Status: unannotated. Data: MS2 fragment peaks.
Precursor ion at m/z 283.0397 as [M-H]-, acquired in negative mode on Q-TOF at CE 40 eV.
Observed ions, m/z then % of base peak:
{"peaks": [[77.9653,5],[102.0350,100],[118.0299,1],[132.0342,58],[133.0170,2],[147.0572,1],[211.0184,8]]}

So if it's [M-H]-, the molecule itself is 283.0397 + 1.0073 = 284.0470 Da.
Even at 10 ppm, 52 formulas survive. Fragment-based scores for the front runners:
C11H12N2O5S +1.0 ppm, 100%
C6H12F4N2O4S +5.6 ppm, 100%
C9H9FN6O2S -7.7 ppm, 100%
Fragment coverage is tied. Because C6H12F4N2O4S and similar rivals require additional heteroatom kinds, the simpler C11H12N2O5S is chosen (+1.0 ppm; RDBE 7).
Assign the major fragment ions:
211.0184 C8H7N2O3S-, loss of C3H4O2
102.0350 C7H4N-, loss of C4H7NO5S
77.9653 NO2S-, loss of C11H11NO3
Top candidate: (2S)-2-(4-cyano-2-methoxybenzenesulfonamido)propanoic acid, C11H12N2O5S, SMILES COc1cc(C#N)ccc1S(=O)(=O)NC(C)C(=O)O
